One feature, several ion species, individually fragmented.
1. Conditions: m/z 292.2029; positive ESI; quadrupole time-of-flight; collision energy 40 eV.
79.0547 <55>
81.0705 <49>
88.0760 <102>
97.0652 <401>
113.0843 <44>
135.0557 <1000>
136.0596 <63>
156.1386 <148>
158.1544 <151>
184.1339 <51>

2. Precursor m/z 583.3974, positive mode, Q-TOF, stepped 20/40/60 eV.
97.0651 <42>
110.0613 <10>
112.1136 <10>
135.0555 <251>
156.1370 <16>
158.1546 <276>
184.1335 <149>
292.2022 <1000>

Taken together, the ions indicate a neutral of 291.1956 from 292.2029 as [M+H]+, 291.1951 from 583.3974 as [2M+H]+.
1. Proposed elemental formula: C16H25N3O2
2. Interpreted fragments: from the [2M+H]+ precursor, 292.2022 C16H26N3O2+; 184.1335 C10H18NO2+; 158.1546 C9H20NO+; 135.0555 C7H7N2O+; 97.0651 C6H9O+
3. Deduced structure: C1(CN(CCC)C(=O)Nc2ccncc2C)CCCCO1
